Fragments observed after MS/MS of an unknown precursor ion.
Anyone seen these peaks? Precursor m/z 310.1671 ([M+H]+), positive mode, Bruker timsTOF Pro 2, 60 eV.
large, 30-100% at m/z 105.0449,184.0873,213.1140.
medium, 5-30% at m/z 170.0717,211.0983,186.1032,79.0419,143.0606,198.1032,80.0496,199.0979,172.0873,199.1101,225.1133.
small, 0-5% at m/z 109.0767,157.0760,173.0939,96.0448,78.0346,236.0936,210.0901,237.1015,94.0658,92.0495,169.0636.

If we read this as [M+H]+, the neutral should be 310.1671 - 1.0073 = 309.1598 Da.
Q: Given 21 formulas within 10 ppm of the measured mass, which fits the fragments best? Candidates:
C14H20FN5O2 -0.9 ppm, 48%
C15H24N3O2P -2.6 ppm, 69%
C17H19N5O +2.8 ppm, 100%
C9H23N7O3S +4.9 ppm, 73%
C14H23N5OS -8.1 ppm, 48%
The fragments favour C17H19N5O (+2.8 ppm; RDBE 11).
Explaining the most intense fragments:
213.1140 C12H13N4+, loss of C5H7NO
211.0983 C12H11N4+, loss of C5H9NO
198.1032 C12H12N3+, loss of C5H8N2O
186.1032 C11H12N3+, loss of C6H8N2O
184.0873 C11H10N3+, loss of C6H10N2O
170.0717 C10H8N3+, loss of C7H12N2O
105.0449 C6H5N2+, loss of C11H15N3O
80.0496 C5H6N+, loss of C12H14N4O
79.0419 C5H5N+, loss of C12H15N4O
Fragments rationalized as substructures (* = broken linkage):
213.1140 *N(C)c1nc(-c2ccncc2)nc(C)c1C
211.0983 *N(C)c1nc(-c2ccncc2)nc(C)c1C
186.1032 *c1nc(-c2ccncc2)nc(C)c1C
184.0873 *c1nc(-c2ccncc2)nc(C)c1C
Output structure Cc1cc(CN(C)c2nc(-c3ccncc3)nc(C)c2C)no1, formula C17H19N5O.
